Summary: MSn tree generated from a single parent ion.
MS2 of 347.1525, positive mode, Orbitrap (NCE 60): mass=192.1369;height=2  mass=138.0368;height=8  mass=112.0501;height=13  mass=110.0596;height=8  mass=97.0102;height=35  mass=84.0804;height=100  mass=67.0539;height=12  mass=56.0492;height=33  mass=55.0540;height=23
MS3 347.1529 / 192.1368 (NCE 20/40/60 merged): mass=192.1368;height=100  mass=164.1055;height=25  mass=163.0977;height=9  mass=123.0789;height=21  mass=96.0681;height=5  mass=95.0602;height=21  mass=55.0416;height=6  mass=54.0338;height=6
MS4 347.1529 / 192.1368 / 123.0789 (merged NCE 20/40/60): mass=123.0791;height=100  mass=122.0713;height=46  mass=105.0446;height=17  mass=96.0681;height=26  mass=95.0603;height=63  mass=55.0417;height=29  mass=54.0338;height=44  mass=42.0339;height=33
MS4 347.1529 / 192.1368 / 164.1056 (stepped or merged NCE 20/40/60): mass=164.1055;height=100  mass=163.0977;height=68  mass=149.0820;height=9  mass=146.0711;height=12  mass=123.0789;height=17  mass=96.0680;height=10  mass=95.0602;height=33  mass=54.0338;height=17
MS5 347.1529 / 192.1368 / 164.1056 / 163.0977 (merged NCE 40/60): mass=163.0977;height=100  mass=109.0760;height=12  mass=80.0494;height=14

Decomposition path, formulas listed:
C17H23N4O2S+, minus C7H7O2S gives C10H16N4+, minus C4H7N gives C6H9N3+
C17H23N4O2S+, minus C7H7O2S gives C10H16N4+, minus C2H4 gives C8H12N4+, minus H gives C8H11N4+
{"adduct": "[M+H]+", "formula": "C17H22N4O2S", "smiles": "CCOc1nccnc1NC1CCN(C(=O)Cc2cccs2)CC1", "name": "1-{4-[(3-ETHOXYPYRAZIN-2-YL)AMINO]PIPERIDIN-1-YL}-2-(THIOPHEN-2-YL)ETHAN-1-ONE"}
